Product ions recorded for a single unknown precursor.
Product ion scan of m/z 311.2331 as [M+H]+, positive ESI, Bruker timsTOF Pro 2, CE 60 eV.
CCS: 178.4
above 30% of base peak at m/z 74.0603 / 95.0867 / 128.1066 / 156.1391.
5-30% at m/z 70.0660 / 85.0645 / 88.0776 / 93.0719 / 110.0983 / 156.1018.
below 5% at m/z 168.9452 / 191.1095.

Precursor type [M+H]+; M(neutral) = 311.2331 - 1.0073 = 310.2258 Da.
A 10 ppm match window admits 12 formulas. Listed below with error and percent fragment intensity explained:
C17H30N2O3 +0.6 ppm, 89%
C11H31N6O2P +3.9 ppm, 82%
C10H27FN8O2 +5.6 ppm, 82%
C15H27FN6 -7.4 ppm, 85%
C13H26N8O +9.2 ppm, 89%
Explained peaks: C17H30N2O3 ties C13H26N8O. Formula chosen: C17H30N2O3 (+0.6 ppm, RDBE 4).
Can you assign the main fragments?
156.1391 C9H18NO+, loss of C8H13NO2
128.1066 C7H14NO+, loss of C10H17NO2
110.0983 C7H12N+, loss of C10H19NO3
95.0867 C7H11+, loss of C10H20N2O3
93.0719 C7H9+, loss of C10H22N2O3
74.0603 C3H8NO+, loss of C14H23NO2
70.0660 C4H8N+, loss of C13H23NO3
Suggested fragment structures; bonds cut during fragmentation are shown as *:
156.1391 *N1CCOCC(C2CCC2)C1
128.1066 *C(C)NC(=O)C(C)(C)C
95.0867 *CC(C*)C1CCC1
93.0719 *CC(C*)C1CCC1
These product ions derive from CC(NC(=O)C(C)(C)C)C(=O)N1CCOCC(C2CCC2)C1, molecular formula C17H30N2O3.
